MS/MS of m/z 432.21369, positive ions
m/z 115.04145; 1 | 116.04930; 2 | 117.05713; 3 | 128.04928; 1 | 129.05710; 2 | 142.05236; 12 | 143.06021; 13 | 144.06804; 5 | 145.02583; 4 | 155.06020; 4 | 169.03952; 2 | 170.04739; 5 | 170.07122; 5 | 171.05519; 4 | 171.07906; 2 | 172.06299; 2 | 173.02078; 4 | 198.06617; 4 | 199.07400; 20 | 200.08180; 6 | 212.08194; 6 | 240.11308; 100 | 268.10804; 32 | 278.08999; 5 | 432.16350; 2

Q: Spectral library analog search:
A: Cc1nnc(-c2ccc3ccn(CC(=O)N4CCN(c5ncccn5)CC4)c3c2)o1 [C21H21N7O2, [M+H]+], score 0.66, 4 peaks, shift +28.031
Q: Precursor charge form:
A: [M+H]+
Q: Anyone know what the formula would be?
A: C23H25N7O2
Q: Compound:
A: 3-METHYL-5-{1-OXO-1-[4-(PYRIMIDIN-2-YL)PIPERAZIN-1-YL]BUTAN-2-YL}-3H,4H,5H-PYRIDAZINO[4,5-B]INDOL-4-ONE
Q: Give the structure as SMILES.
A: CCC(C(=O)N1CCN(c2ncccn2)CC1)n1c2ccccc2c2cnn(C)c(=O)c21
Q: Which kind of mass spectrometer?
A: Orbitrap ID-X, MSn scans merged into one pseudo-MS2
Q: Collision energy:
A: stepped or merged NCE 20/30/40/60
